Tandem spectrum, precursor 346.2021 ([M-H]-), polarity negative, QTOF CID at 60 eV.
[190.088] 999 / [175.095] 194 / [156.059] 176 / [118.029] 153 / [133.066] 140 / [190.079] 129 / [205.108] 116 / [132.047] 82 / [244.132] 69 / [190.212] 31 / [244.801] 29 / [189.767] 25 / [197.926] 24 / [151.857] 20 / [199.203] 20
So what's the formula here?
C20H29NO4
Give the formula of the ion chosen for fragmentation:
C20H28NO4-
How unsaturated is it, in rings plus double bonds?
7
Can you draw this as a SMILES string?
CC(C)COc1ccc(C(C)(C)C(=O)N2CCC(C(=O)O)CC2)cc1
